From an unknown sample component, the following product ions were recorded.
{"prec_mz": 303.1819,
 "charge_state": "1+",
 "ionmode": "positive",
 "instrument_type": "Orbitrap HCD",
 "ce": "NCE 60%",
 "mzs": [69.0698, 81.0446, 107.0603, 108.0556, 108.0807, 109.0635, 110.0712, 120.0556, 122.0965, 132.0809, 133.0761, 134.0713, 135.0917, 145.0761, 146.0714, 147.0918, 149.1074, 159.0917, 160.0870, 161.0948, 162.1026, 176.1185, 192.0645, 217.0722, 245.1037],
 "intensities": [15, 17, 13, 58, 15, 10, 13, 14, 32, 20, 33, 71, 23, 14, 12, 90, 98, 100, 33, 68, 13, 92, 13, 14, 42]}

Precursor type [M+H]+; M(neutral) = 303.1819 - 1.0073 = 302.1746 Da.
Mass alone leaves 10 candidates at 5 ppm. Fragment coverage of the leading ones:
C9H22N10S -1.1 ppm, 73%
C16H22N4O2 +1.2 ppm, 100%
C13H23FN4O3 -2.6 ppm, 32%
C11H23ClN8 +4.0 ppm, 32%
C14H27N2O3P -4.3 ppm, 23%
Evidence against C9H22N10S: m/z 159.0917 is matched only by C10H11N2+ from C16H22N4O2.
Chosen: C16H22N4O2. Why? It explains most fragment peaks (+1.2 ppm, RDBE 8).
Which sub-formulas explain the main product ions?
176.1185 C10H14N3+, loss of C6H9NO2
161.0948 C9H11N3+, loss of C7H12NO2
159.0917 C10H11N2+, loss of C6H12N2O2
147.0918 C9H11N2+, loss of C7H12N2O2
108.0556 C5H6N3+, loss of C11H17NO2
Identity: Aurantiamine, C16H22N4O2, structure C=CC(C)(C)c1[nH]cnc1C=C1NC(=O)C(C(C)C)NC1=O.
npclassifier: Alkaloids / Histidine alkaloids
Anyone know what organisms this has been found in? Penicillium neoechinulatum, Penicillium canescens and 1 more
